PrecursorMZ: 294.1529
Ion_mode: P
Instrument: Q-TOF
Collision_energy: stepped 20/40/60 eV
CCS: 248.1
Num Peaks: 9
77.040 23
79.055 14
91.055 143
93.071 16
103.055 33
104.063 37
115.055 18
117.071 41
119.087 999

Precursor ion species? [M+H]+. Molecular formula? C16H23NO2S. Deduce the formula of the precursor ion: C16H24NO2S+. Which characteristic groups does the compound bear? amide; benzene ring. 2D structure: Cc1ccc(C)c(CS(=O)CC(=O)NC2CCCC2)c1.
